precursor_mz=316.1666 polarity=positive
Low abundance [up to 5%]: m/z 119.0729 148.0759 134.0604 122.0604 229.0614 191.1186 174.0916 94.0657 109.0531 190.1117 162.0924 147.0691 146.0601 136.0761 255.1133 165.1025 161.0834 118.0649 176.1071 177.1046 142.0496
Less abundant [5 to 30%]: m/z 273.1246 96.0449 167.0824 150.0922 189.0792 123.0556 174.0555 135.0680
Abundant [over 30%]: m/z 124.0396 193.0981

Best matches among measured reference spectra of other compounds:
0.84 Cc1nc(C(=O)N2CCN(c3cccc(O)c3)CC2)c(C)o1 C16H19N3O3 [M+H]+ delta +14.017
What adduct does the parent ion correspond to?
[M+H]+
Anyone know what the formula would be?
C17H21N3O3
What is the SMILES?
COc1cccc(N2CCN(C(=O)c3coc(CC)n3)CC2)c1
MS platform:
Bruker timsTOF Pro 2
CE:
40 eV
Collision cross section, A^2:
180.5
